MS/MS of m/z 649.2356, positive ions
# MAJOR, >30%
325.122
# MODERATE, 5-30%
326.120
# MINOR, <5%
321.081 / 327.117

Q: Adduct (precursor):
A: [2M+H]+
Q: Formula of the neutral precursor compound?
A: C15H20N2O4S
Q: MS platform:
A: Bruker timsTOF Pro 2
Q: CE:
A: 20 eV
Q: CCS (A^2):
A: 235.3
